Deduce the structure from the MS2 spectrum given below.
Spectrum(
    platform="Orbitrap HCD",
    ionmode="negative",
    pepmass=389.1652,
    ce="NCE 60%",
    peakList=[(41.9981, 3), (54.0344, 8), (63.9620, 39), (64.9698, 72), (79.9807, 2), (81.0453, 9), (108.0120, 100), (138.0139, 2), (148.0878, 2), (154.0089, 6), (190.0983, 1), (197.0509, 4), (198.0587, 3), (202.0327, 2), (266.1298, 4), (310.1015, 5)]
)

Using [M-H]-, the arithmetic 389.1652 + 1.0073 gives 390.1725 Da for M.
My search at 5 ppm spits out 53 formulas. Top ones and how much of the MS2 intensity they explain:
C19H26N4O3S -0.2 ppm, 100%
C10H28FN8O3PS -0.5 ppm, 99%
C15H30F3N2O2PS +1.8 ppm, 99%
C13H27N8O2PS +2.4 ppm, 100%
Rather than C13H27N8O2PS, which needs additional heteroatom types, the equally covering C19H26N4O3S is selected (-0.2 ppm, RDBE 9).
Main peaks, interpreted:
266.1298 C16H16N3O-, loss of C3H9NO2S
198.0587 C9H12NO2S-, loss of C10H13N3O
108.0120 C2H6NO2S-, loss of C17H19N3O
81.0453 C4H5N2-, loss of C15H20N2O3S
64.9698 HO2S-, loss of C19H24N4O
63.9620 O2S-, loss of C19H25N4O
54.0344 C3H4N-, loss of C16H21N3O3S
41.9981 CNO-, loss of C18H25N3O2S; cyanate
The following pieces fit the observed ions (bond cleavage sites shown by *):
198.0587 *c1cc(S(=O)(=O)NCC)ccc1C
108.0120 *S(=O)(=O)NCC
81.0453 *c1ccnn1C
With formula C19H26N4O3S, the structure that explains the spectrum is CCNS(=O)(=O)c1ccc(C)c(C(=O)N2CCCCC2c2ccnn2C)c1.
